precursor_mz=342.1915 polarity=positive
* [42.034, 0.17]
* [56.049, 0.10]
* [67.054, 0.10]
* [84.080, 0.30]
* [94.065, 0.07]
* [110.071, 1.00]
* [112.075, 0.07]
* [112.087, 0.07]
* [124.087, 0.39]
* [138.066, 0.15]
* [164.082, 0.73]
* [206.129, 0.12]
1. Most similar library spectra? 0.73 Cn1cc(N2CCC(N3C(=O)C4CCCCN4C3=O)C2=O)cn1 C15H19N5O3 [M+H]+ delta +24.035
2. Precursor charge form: [M+H]+
3. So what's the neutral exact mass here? 341.1852
4. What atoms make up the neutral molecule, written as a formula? C18H23N5O2
5. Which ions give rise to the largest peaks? 164.082 C8H10N3O+, 124.087 C6H10N3+, 110.071 C5H8N3+, 84.080 C5H10N+, 42.034 C2H4N+
6. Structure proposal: CN(C(=O)C1CCCN(C(=O)Nc2ccccc2)C1)c1cnn(C)c1
7. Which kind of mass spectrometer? Orbitrap ID-X
8. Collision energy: NCE 60
